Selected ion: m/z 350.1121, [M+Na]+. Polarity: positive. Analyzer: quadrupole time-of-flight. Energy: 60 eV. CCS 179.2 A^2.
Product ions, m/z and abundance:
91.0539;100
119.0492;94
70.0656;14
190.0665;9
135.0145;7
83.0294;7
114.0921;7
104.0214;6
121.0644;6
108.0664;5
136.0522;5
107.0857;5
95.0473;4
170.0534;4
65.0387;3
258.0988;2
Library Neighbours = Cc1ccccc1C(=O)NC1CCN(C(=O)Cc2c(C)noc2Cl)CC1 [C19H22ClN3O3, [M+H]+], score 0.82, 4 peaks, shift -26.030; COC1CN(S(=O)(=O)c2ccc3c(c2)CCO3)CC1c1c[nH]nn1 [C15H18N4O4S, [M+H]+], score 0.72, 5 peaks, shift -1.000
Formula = C17H17N3O4
Precursor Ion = C17H17N3NaO4+
Fragments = 136.0522 C6H6N3O+, 121.0644 C8H9O+, 119.0492 C8H7O+, 114.0921 C6H12NO+, 104.0214 C3H3N3Na+, 91.0539 C7H7+, 70.0656 C4H8N+
Smiles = Cc1nc(C2CCCN2C(=O)C2Cc3ccccc3C(=O)O2)no1
